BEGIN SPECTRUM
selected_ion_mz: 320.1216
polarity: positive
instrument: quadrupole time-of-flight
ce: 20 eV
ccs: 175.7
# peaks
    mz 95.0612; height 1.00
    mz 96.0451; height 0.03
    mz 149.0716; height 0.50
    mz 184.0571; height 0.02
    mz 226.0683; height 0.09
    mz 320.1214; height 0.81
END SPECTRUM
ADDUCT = [M+H]+
FORMULA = C16H15F2N3O2
GROUPS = amide, benzene ring, pyridine, aryl fluoride
SMILES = O=C(Cc1c(F)cccc1F)NCCC(=O)Nc1ccncc1
